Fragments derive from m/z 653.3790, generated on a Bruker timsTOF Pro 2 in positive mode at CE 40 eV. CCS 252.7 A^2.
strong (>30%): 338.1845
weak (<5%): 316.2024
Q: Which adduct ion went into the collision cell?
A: [2M+Na]+
Q: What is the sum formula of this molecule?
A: C18H25N3O2
Q: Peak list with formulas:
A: 338.1845 C18H25N3NaO2+
